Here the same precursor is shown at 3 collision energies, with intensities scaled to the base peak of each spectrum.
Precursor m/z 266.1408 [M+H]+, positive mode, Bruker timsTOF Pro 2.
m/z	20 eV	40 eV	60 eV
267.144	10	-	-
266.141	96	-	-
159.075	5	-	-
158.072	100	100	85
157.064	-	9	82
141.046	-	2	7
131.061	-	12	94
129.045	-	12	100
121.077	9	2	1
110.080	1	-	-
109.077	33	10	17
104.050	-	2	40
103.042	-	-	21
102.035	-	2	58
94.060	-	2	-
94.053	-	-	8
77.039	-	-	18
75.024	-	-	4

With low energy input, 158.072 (C9H8N3+) is the prominent product ion; with high energy input, 129.045 (C8H5N2+) is.
Determine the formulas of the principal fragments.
158.072 C9H8N3+; 157.064 C9H7N3+; 131.061 C8H7N2+; 129.045 C8H5N2+; 109.077 C6H9N2+; 104.050 C7H6N+; 103.042 C7H5N+; 102.035 C7H4N+
Which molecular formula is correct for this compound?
C15H15N5
What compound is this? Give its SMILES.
Cn1cnc2c1CCN(c1ncnc3ccccc13)C2
